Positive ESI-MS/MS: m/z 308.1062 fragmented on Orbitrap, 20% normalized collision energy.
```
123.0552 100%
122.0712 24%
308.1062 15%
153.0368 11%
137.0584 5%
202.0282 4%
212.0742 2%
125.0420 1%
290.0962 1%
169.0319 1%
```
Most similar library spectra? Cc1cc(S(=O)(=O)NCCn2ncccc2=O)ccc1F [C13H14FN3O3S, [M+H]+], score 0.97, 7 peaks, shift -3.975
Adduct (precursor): [M+H]+
Monoisotopic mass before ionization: 307.0991
Candidate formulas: C14H17N3O3S (-0.5 ppm), C12H19FNO5P (+1.4 ppm), C9H20F3N3OS2 (-3.5 ppm); 25 CHNOPSFCl formulas within 5 ppm
Molecular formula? C14H17N3O3S
Main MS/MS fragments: 153.0368 C8H9OS+, 123.0552 C6H7N2O+, 122.0712 C6H8N3+
DBE: 8
Suggested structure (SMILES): Cc1ccc(C)c(S(=O)(=O)NCCn2ncccc2=O)c1
